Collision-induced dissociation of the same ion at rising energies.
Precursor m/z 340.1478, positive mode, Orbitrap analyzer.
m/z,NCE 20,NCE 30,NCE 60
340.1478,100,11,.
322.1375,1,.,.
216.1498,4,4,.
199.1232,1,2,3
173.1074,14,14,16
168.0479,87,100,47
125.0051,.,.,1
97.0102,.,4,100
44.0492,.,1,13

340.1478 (C19H22N3OS+) is most intense at low collision energy but is overtaken by 97.0102 (C5H5S+) at high collision energy.
{"adduct": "[M+H]+", "fragments": "173.1074 C11H13N2+; 168.0479 C8H10NOS+; 97.0102 C5H5S+; 44.0492 C2H6N+", "formula": "C19H21N3OS", "smiles": "Cc1nn(CCNC(=O)Cc2cccs2)c(C)c1-c1ccccc1"}
